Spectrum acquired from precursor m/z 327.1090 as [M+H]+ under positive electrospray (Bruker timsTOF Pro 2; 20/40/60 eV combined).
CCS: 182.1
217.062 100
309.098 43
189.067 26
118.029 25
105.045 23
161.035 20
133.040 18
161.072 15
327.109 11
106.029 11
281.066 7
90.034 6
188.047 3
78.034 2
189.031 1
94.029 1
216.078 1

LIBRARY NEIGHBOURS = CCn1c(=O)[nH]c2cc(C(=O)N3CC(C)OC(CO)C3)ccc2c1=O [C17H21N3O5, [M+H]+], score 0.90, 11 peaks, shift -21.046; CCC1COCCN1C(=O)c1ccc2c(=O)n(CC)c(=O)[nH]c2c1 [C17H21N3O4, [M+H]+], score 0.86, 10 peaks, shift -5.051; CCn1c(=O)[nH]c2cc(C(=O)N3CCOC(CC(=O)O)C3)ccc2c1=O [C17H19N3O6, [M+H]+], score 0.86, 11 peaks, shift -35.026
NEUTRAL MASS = 326.1015
FORMULA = C16H14N4O4
NEUTRAL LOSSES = H2O (water) to 309.098
SMILES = CCn1c(=O)[nH]c2cc(C(=O)Nc3cccnc3O)ccc2c1=O
